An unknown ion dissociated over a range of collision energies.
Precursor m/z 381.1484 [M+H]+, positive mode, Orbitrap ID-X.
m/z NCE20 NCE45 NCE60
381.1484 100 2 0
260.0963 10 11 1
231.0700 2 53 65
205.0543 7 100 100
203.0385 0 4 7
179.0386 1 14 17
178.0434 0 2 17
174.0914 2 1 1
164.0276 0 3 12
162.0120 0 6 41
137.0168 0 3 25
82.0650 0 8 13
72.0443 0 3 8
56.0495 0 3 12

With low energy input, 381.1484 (C19H21N6OS+) is the prominent product ion; with high energy input, 205.0543 (C9H9N4S+) is.
Formula: C19H20N6OS
Smiles: O=C(CN1CCN(c2ccnc(-c3nccs3)n2)CC1)Nc1ccccc1
